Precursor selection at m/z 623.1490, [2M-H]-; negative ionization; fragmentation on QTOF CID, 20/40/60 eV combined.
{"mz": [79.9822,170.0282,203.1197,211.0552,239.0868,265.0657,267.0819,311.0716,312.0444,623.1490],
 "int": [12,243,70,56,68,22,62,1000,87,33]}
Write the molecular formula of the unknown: C13H16N2O5S. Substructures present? carboxylic acid, amide, sulfonamide, benzene ring, pyrrolidine. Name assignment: (2R)-1-(3-methyl-4-sulfamoylbenzoyl)pyrrolidine-2-carboxylic acid. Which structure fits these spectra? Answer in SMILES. Cc1cc(C(=O)N2CCCC2C(=O)O)ccc1S(N)(=O)=O.
